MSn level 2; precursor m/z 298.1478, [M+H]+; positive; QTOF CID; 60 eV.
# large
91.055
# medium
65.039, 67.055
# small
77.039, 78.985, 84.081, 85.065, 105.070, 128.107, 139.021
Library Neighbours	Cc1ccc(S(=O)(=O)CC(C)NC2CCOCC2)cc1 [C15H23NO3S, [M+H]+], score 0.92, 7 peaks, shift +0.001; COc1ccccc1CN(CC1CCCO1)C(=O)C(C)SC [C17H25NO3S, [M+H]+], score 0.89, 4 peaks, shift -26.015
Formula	C15H23NO3S
Fragments	91.055 C7H7+, 85.065 C5H9O+, 67.055 C5H7+, 65.039 C5H5+
Smiles	Cc1ccc(S(=O)(=O)CC(C)NC2CCCOC2)cc1
Name	N-[1-(4-methylbenzenesulfonyl)propan-2-yl]oxan-3-amine
